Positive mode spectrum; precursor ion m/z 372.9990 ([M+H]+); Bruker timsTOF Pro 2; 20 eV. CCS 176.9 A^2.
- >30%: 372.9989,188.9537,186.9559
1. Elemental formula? C17H10BrFN2O2
2. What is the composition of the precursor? C17H11BrFN2O2+
3. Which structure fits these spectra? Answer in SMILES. O=c1c2oc3ccccc3c2ncn1Cc1ccc(Br)cc1F
